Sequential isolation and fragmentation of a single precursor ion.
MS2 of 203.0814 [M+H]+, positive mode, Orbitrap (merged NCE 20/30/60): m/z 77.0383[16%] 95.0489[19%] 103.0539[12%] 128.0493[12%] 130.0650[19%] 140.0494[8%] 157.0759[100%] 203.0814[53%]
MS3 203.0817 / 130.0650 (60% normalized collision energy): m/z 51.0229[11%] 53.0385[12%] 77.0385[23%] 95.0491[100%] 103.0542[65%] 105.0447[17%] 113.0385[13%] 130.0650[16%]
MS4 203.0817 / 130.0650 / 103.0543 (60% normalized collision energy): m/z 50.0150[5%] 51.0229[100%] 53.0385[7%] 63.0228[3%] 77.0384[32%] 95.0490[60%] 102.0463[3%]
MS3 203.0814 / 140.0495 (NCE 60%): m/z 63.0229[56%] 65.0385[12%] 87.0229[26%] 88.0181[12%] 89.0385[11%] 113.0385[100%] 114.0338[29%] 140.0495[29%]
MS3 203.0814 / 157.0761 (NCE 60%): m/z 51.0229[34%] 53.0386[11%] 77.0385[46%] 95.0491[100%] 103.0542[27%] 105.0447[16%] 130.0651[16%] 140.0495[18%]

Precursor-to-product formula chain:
C11H11N2O2+, minus CH5NO2 gives C10H6N+
C11H11N2O2+, minus CH2O2 gives C10H9N2+
Proposed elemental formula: C11H10N2O2. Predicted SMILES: O=C(O)Cn1ccc(-c2ccccc2)n1.
